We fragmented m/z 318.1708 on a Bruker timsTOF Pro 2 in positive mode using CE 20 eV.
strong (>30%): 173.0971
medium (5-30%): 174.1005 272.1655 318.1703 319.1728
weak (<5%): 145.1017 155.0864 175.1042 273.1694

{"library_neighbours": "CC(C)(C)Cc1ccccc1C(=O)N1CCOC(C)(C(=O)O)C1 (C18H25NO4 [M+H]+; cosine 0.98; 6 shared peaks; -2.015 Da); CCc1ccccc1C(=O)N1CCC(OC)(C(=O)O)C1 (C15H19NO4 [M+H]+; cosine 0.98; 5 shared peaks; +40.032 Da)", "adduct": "[M+H]+", "formula": "C18H23NO4", "fragments": "272.1655 C17H22NO2+, 173.0971 C12H13O+", "smiles": "C1COC(C)(C(=O)O)CN1C(=O)c1cccc2c1CCCCC2"}
